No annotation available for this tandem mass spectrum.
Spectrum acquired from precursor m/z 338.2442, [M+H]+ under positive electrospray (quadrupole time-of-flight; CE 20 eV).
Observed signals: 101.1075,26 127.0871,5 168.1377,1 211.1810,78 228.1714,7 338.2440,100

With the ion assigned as [M+H]+, the free molecule has mass 338.2442 - 1.0073 = 337.2369.
Of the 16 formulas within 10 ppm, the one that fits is C18H31N3O3 (+1.1 ppm, RDBE 5).
Fragment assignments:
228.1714 C11H22N3O2+, loss of C7H10O
211.1810 C12H23N2O+, loss of C6H9NO2
127.0871 C6H11N2O+, loss of C12H21NO2
101.1075 C5H13N2+, loss of C13H19NO3
Best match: O=C(CC1CCCC1)N1CCCN(C(=O)NCC2CCCO2)CC1 [C18H31N3O3]
